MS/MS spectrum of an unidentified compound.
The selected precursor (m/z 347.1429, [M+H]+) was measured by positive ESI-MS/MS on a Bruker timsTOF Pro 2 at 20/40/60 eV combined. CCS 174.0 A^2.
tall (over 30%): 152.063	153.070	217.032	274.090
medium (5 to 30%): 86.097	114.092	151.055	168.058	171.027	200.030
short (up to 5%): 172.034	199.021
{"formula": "C18H22N2O3S", "groups": "amide; sulfonamide; benzene ring", "smiles": "c1ccc(-c2ccccc2)c(S(=O)(=O)NC(C)(C)C(=O)N(C)C)c1", "name": "2-{[1,1'-biphenyl]-2-sulfonamido}-N,N,2-trimethylpropanamide"}
